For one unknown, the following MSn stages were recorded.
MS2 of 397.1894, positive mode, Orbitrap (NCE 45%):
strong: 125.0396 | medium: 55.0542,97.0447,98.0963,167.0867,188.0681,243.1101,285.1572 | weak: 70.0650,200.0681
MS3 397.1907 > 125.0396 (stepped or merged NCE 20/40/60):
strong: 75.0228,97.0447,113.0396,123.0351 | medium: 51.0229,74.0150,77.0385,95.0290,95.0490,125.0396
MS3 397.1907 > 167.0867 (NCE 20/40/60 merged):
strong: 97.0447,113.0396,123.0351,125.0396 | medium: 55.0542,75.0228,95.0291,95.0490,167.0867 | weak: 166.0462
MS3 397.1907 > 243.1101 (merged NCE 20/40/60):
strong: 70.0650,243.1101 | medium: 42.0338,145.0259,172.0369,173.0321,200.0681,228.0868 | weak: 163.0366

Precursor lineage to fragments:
C21H25F4N2O+ -(C14H19F3N2)-> C7H6FO+
C21H25F4N2O+ -(C11H13F3N2)-> C10H12FO+
C21H25F4N2O+ -(C9H11FO)-> C12H14F3N2+
{"adduct": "[M+H]+", "formula": "C21H24F4N2O", "smiles": "Fc1ccc(OCCCCN2CCN(c3cccc(C(F)(F)F)c3)CC2)cc1"}
